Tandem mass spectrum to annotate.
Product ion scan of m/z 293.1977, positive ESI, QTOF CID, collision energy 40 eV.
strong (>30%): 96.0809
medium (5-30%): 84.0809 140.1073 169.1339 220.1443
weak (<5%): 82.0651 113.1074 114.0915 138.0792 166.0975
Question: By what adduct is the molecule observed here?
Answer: [M+H]+
Question: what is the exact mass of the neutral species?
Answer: 292.1899
Question: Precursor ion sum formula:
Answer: C15H25N4O2+
Question: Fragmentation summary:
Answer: 220.1443 C12H18N3O+, 169.1339 C9H17N2O+, 166.0975 C8H12N3O+, 140.1073 C8H14NO+, 114.0915 C6H12NO+, 113.1074 C6H13N2+, 96.0809 C6H10N+, 84.0809 C5H10N+
Question: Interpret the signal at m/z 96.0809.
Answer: C6H10N+
Question: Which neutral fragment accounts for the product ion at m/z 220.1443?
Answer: C3H7NO
Question: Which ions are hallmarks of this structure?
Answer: 84.0809 = tetrahydropyridinium (piperidine type)
Question: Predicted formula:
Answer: C15H24N4O2
Question: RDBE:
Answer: 6
Question: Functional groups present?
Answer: amide, tertiary amine, piperidine, pyrimidine
Question: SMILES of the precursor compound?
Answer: C1CCC(NC(=O)CC)CN1Cc1nc(O)cc(CC)n1
